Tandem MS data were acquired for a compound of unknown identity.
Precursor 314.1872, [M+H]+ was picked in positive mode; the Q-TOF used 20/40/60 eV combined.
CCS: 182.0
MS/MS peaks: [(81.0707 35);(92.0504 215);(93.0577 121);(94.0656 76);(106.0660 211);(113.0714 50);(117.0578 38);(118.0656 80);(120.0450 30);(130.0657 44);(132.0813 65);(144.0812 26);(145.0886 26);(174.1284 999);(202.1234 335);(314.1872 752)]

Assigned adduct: [M+H]+. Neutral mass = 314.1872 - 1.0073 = 313.1799 Da.
My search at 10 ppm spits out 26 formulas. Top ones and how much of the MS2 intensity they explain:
C9H25FN7O2P +2.5 ppm, 86%
C18H23N3O2 +2.9 ppm, 89%
C11H20FN9O +7.8 ppm, 89%
Coverage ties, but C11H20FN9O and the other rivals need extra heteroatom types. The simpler C18H23N3O2 is right (+2.9 ppm; RDBE 9).
Top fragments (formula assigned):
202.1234 C13H16NO+, loss of C5H8N2O
174.1284 C12H16N+, loss of C6H8N2O2
106.0660 C7H8N+, loss of C11H16N2O2
93.0577 C6H7N+, loss of C12H17N2O2
92.0504 C6H6N+, loss of C12H18N2O2
Which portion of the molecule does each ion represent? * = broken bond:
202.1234 *C(=O)C(c1cccnc1)C1CCCCC1
174.1284 *C(c1cccnc1)C1CCCCC1
93.0577 *C(*)c1cccnc1
92.0504 *C(*)c1cccnc1
Correct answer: Cc1cc(CNC(=O)C(c2cccnc2)C2CCCCC2)no1 with formula C18H23N3O2
